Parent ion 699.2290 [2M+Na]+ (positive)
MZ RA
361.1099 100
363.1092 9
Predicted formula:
C18H18N4OS
Calculated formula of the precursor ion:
C36H36N8NaO2S2+
Instrument:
Bruker timsTOF Pro 2
Collision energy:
stepped 20/40/60 eV
Collision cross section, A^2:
262.1
